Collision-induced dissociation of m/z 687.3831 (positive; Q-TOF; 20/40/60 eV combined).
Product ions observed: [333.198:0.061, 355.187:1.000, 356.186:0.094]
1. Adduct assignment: [2M+Na]+
2. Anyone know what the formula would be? C16H24N6O2
